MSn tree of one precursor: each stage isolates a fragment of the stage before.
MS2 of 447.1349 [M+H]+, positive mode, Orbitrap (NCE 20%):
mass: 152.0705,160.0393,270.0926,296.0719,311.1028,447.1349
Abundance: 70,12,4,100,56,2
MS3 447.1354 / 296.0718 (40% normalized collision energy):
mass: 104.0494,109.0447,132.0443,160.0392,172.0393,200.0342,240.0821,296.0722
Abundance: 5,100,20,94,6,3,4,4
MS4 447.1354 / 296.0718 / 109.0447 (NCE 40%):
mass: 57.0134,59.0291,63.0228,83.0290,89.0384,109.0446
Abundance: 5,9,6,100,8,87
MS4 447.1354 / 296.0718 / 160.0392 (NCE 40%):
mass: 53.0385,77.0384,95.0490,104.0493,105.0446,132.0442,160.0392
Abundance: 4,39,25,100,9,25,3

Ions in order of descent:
C25H20FN2O5+, minus C8H9NO2 gives C17H11FNO3+, minus C10H5NO3 gives C7H6F+
C25H20FN2O5+, minus C8H9NO2 gives C17H11FNO3+, minus C8H5FO gives C9H6NO2+
formula	C25H19FN2O5
smiles	O=C(Cc1ccc(F)cc1)Nc1c(C(=O)Nc2ccc3c(c2)OCCO3)oc2ccccc12
